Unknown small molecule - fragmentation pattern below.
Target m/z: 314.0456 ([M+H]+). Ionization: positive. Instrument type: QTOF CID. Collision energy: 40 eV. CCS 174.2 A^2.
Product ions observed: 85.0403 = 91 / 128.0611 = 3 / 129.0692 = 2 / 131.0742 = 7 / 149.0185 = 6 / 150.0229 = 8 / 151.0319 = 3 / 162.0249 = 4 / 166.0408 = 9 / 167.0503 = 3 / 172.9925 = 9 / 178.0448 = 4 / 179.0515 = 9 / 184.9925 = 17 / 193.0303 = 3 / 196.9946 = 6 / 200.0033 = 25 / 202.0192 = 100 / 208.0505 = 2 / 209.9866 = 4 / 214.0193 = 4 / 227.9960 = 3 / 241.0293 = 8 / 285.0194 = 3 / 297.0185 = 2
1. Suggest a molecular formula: C13H13Cl2N3O2
2. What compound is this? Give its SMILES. O=C1NCC(C(=O)N2CCc3c(ccc(Cl)c3Cl)C2)N1
